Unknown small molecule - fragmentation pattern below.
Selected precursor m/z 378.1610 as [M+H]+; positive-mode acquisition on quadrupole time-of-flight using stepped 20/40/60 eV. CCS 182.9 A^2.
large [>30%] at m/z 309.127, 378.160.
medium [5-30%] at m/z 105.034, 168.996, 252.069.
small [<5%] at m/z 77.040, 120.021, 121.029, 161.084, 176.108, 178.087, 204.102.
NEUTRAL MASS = 377.1522
PRECURSOR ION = C17H24N5O3S+
FRAGMENTS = 309.127 C15H21N2O3S+; 252.069 C12H14NO3S+; 168.996 C7H5O3S+; 105.034 C7H5O+
DIAGNOSTIC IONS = 105.034 = benzoyl
FORMULA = C17H23N5O3S
RDBE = 9
GROUPS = amide; sulfonamide; benzene ring; piperidine
SMILES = O=C(NCCCn1cncn1)c1cccc(S(=O)(=O)N2CCCCC2)c1
